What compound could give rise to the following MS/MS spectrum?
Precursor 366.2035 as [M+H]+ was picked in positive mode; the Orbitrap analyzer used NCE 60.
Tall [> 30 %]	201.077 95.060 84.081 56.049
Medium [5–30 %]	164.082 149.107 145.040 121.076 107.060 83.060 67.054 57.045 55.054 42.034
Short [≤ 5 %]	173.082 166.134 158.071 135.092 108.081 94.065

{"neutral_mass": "365.1964", "fragments": "201.077 C10H9N4O+, 95.060 C5H7N2+, 84.081 C5H10N+, 56.049 C3H6N+, 55.054 C4H7+", "diagnostic_ions": "84.081 = tetrahydropyridinium (piperidine type)", "formula": "C19H23N7O", "groups": "urea, benzene ring, piperidine, pyrazole", "smiles": "Cc1[nH]ncc1C1CCN(C(=O)Nc2cccc(-c3ncn(C)n3)c2)CC1"}
